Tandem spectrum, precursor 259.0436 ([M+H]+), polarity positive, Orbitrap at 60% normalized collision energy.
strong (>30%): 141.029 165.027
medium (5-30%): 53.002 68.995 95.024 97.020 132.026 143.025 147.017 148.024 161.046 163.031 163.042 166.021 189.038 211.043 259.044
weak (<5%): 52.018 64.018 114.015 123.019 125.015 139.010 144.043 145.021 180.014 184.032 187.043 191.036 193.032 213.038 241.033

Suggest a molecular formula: C9H5F3N4O2. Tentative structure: O=C(O)c1ccn(-c2nccc(C(F)(F)F)n2)n1.
